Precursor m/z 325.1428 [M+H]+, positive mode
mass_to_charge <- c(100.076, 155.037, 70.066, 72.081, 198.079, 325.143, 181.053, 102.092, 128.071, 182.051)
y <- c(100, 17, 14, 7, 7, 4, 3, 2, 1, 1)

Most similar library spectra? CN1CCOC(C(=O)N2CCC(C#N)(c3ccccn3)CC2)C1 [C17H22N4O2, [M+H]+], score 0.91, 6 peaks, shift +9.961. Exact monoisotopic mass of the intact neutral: 324.1353. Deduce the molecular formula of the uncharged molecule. C15H21ClN4O2. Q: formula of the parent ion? C15H22ClN4O2+. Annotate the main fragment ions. 198.079 C9H13ClN3+; 155.037 C7H8ClN2+; 100.076 C5H10NO+; 72.081 C4H10N+; 70.066 C4H8N+. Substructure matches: amide; tertiary amine; pyridine; piperazine; morpholine; aryl chloride. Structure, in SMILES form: CN1CCOC(C(=O)N2CCN(c3cc(Cl)ccn3)CC2)C1. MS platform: Bruker timsTOF Pro 2. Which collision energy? 40 eV. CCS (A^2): 179.0.
